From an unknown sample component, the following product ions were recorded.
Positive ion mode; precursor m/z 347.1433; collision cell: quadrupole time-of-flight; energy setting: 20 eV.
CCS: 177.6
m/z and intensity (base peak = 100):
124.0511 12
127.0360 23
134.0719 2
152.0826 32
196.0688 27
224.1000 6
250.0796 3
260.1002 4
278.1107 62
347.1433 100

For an [M+H]+ ion, the uncharged species has mass 347.1433 - 1.0073 = 346.1360 Da.
How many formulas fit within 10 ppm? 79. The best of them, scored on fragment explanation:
C11H22N8OS2 +0.6 ppm, 100%
C13H17F3N6O2 -1.4 ppm, 100%
C16H16F2N6O +1.9 ppm, 100%
C10H18N8O6 +3.2 ppm, 100%
C14H22N2O8 -4.6 ppm, 100%
Fragment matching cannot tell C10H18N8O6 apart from C16H16F2N6O; the correct formula is C16H16F2N6O (+1.9 ppm, RDBE 11).
Formulas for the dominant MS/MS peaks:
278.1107 C14H14F2N3O+, loss of C2H3N3
260.1002 C14H12F2N3+, loss of C2H5N3O
250.0796 C12H10F2N3O+, loss of C4H7N3
224.1000 C11H12F2N3+, loss of C5H5N3O
152.0826 C7H10N3O+, loss of C9H7F2N3
124.0511 C5H6N3O+, loss of C11H11F2N3
This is N-{1-[(2,5-difluorophenyl)methyl]-4-methyl-1H-pyrazol-5-yl}-3-(1H-1,2,4-triazol-1-yl)propanamide (C16H16F2N6O): Cc1cnn(Cc2cc(F)ccc2F)c1NC(=O)CCn1cncn1
